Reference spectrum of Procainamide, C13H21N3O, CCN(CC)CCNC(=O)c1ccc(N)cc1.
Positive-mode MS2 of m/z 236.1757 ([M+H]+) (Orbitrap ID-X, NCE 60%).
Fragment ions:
mass|Rel. Int.
120.044|1.00
92.049|0.20
163.087|0.11
110.060|0.07
65.038|0.05
